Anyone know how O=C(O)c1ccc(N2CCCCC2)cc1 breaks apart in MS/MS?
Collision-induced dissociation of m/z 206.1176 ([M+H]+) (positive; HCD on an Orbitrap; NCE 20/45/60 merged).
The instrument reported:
m/z:41.0385 | relInt:2.7 | assignment:C3H5+ / m/z:65.0383 | relInt:2.3 | assignment:C5H5+ / m/z:69.0697 | relInt:3.9 | assignment:C5H9+ / m/z:77.0383 | relInt:2.2 | assignment:C6H5+ / m/z:79.0539 | relInt:7.1 | assignment:C6H7+ / m/z:95.0489 | relInt:2.9 | assignment:C6H7O+ / m/z:104.0492 | relInt:2.2 | assignment:C7H6N+ / m/z:106.0650 | relInt:5.1 | assignment:C7H8N+ / m/z:118.0650 | relInt:2.6 | assignment:C8H8N+ / m/z:138.0549 | relInt:2.1 | assignment:C7H8NO2+ / m/z:146.0963 | relInt:10.3 | assignment:C10H12N+ / m/z:150.0549 | relInt:54.9 | assignment:C8H8NO2+ / m/z:178.0861 | relInt:3.3 | assignment:C10H12NO2+ / m/z:188.1067 | relInt:2.7 | assignment:C12H14NO+ / m/z:191.0939 | relInt:2.4 | assignment:C11H13NO2+ / m/z:206.1175 | relInt:100.0 | assignment:C12H16NO2+
